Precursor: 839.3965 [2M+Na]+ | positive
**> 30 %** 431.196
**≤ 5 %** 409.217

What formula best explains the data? C24H28N2O4
Which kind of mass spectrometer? Bruker timsTOF Pro 2
Collision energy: 20/40/60 eV combined
CCS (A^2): 289.0
